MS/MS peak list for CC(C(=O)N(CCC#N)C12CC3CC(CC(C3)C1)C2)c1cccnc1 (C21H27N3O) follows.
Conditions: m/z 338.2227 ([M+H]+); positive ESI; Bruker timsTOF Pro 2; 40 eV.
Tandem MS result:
79.054 (6), 93.070 (11), 106.066 (6), 107.073 (12), 107.086 (10), 135.117 (100), 206.154 (4), 338.223 (21)
